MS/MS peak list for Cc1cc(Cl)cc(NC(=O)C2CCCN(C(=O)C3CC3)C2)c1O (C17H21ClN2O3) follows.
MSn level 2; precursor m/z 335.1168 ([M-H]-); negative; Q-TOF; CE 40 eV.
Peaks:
# HIGH
156.0220
# MID
220.0543 182.0016
# LOW
250.0645 120.0450 335.1172
